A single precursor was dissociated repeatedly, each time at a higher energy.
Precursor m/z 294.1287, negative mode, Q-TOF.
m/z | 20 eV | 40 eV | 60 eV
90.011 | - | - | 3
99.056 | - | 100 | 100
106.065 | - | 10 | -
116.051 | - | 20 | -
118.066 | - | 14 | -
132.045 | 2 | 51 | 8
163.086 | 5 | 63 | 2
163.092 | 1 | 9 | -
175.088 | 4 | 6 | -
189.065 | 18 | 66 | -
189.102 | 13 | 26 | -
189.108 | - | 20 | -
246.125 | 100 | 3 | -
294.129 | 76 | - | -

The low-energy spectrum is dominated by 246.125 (C13H16N3O2-), the high-energy spectrum by 99.056 (C4H7N2O-).
{"adduct": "[M-H]-", "fragments": "246.125 C13H16N3O2-, 189.102 C11H13N2O-, 189.065 C10H9N2O2-, 163.086 C9H11N2O-, 132.045 C8H6NO-, 118.066 C8H8N-, 116.051 C8H6N-, 99.056 C4H7N2O-", "formula": "C14H21N3O2S", "smiles": "CNC(=O)c1ccc(C)c(NC(=O)C(N)CCSC)c1", "name": "3-[(2R)-2-amino-4-(methylsulfanyl)butanamido]-N,4-dimethylbenzamide"}
